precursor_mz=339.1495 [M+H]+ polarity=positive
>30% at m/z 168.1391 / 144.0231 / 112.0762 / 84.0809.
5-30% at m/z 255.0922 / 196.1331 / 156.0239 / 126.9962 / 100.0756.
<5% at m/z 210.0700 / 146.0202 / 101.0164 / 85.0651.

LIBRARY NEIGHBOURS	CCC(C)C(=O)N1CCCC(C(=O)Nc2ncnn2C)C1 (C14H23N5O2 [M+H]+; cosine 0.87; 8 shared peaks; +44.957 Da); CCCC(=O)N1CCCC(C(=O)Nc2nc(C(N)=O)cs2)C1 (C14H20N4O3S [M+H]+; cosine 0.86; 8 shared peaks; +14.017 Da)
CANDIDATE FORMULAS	C15H22N4O3S (+2.8 ppm), C13H24FN2O5P (+4.5 ppm), C17H23ClN2O3 (+7.4 ppm); 52 CHNOPSFCl formulas within 10 ppm
FORMULA	C15H22N4O3S
FRAGMENTS	144.0231 C4H6N3OS+; 112.0762 C6H10NO+; 84.0809 C5H10N+
SMILES	CC(C)(C)C(=O)N1CCCC(C(=O)Nc2ncc(C(N)=O)s2)C1
NAME	N-(5-carbamoyl-1,3-thiazol-2-yl)-1-(2,2-dimethylpropanoyl)piperidine-3-carboxamide
INSTRUMENT	Bruker timsTOF Pro 2
COLLISION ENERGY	40 eV
CCS	178.2
